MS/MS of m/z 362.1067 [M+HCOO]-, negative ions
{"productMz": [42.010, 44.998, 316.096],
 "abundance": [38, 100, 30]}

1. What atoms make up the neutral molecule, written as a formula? C17H19NO3S
2. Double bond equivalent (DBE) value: 9
3. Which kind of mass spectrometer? Orbitrap ID-X, MSn scans merged into one pseudo-MS2
4. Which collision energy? merged NCE 15/20/40/60
